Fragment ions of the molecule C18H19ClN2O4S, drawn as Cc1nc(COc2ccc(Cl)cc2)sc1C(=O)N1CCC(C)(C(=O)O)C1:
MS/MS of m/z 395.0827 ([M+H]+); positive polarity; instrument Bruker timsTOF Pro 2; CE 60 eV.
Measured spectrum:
strong (>30%): 112.022 [C5H6NS+] 139.009 140.017 [C6H6NOS+]
medium (5-30%): 82.066 [C5H8N+] 85.011 111.014 [C5H5NS+] 113.029 [C5H7NS+] 128.071 [C6H10NO2+]
